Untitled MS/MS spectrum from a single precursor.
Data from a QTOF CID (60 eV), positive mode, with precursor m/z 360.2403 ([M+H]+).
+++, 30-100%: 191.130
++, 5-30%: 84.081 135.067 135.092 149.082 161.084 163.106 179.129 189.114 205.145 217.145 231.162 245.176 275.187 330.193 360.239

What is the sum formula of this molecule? C19H29N5O2. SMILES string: NC(=O)C1CCOC1C1CCN(c2cc(N3CCCCC3)ncn2)CC1.
